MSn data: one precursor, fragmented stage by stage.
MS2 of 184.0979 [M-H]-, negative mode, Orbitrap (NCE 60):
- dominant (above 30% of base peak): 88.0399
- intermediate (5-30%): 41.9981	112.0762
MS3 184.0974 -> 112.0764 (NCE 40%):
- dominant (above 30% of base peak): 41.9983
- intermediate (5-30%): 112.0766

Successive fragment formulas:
C9H14NO3- -(C3H4O2)-> C6H10NO-
formula: C9H15NO3
smiles: CC(NC(=O)C1CCCC1)C(=O)O
name: 2-(cyclopentylformamido)propanoic acid
